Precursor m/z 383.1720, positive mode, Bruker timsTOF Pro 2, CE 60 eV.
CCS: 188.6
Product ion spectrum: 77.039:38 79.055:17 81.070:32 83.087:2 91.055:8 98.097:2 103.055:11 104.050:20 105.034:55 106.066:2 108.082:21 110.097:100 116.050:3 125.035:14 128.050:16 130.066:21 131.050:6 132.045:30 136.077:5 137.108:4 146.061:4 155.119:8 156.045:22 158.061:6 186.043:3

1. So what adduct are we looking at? [M+H]+
2. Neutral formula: C20H22N4O4
3. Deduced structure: Cc1noc(-c2ccccc2)c1NC(=O)N1CC(=O)NC(=O)C12CCCCC2
4. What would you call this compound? N-(3-methyl-5-phenyl-1,2-oxazol-4-yl)-3,5-dioxo-1,4-diazaspiro[5.5]undecane-1-carboxamide
